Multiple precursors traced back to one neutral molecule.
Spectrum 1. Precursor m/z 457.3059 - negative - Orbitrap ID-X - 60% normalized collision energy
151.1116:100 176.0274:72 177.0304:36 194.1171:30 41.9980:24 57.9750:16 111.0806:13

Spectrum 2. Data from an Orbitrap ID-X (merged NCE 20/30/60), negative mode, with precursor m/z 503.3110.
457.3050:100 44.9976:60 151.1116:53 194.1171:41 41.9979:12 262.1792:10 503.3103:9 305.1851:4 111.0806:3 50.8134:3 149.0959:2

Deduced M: 458.3132 from 457.3059 as [M-H]-; 458.3128 from 503.3110 as [M+HCOO]-.
Molecular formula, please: C27H42N2O4. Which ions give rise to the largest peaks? from the [M+HCOO]- precursor, 457.3050 C27H41N2O4-, 262.1792 C16H24NO2-, 194.1171 C11H16NO2-, 151.1116 C10H15O-, 41.9979 CNO-. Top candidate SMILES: CC12CCC(C(=O)NCCCCCNC(=O)C34CCC(C)(C(=O)C3)C4(C)C)(CC1=O)C2(C)C.
